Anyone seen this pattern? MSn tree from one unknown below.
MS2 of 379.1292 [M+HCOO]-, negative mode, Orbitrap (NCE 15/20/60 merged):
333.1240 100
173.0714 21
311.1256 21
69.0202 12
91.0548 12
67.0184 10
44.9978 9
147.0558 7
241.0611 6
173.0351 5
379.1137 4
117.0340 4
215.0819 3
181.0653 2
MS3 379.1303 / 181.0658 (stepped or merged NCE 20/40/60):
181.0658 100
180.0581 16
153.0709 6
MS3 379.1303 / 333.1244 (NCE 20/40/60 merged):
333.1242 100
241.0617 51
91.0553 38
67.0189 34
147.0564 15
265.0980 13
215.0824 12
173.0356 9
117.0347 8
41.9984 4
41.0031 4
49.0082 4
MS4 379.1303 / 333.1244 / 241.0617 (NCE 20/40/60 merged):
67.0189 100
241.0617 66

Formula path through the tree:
C21H19N2O5-, minus CH2O2 gives C20H17N2O3-, minus C7H8 gives C13H9N2O3-
Question: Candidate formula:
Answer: C20H18N2O3
Question: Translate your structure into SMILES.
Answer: Cc1ccc(NC(=O)c2ccco2)cc1NC(=O)Cc1ccccc1
